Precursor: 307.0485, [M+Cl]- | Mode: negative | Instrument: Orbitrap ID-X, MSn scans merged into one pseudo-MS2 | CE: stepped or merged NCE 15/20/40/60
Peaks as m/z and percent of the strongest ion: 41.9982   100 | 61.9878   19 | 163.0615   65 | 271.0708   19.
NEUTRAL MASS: 272.0789
PRECURSOR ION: C9H13Cl2N6O2-
DIAGNOSTIC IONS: 41.9982 = cyanate
FORMULA: C9H13ClN6O2
RDBE: 6
GROUPS: urea, pyrimidine
SMILES: Cc1ncc(CNC(=O)N(CCCl)N=O)c(N)n1
NAME: Nimustine
